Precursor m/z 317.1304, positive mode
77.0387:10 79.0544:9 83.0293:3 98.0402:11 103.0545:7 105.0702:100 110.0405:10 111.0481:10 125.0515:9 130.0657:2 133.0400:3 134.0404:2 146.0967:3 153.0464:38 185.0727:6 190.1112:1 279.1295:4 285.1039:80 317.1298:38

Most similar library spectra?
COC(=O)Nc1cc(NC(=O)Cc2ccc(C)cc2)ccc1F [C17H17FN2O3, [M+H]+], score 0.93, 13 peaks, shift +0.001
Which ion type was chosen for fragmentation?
[M+H]+
Which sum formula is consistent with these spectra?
C17H17FN2O3
Name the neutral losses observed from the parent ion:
CH4O (methanol) to 285.1039
What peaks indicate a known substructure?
77.0387 = phenyl
Substructures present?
amide, methoxy, carbamate, benzene ring, aryl fluoride
Best-matching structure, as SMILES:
O(C)C(=O)Nc1cc(NC(=O)Cc2ccccc2C)ccc1F
Instrument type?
Bruker timsTOF Pro 2
Which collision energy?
20/40/60 eV combined
CCS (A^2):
174.5
